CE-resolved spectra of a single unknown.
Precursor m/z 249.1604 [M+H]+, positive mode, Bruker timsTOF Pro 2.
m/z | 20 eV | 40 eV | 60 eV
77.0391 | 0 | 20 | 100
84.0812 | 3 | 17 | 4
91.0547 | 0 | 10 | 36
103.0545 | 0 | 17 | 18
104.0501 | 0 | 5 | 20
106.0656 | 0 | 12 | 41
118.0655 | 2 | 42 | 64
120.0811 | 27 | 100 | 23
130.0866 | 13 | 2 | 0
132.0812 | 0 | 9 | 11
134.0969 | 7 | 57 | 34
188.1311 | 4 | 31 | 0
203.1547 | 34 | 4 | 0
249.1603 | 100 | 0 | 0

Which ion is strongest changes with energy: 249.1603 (C14H21N2O2+) at the low end, 77.0391 (C6H5+) at the high end.
fragments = 203.1547 C13H19N2+; 188.1311 C12H16N2+; 134.0969 C9H12N+; 132.0812 C9H10N+; 130.0866 C6H12NO2+; 120.0811 C8H10N+; 118.0655 C8H8N+; 106.0656 C7H8N+
formula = C14H20N2O2
smiles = CC(C(=O)O)N1CCN(c2ccccc2)C(C)C1
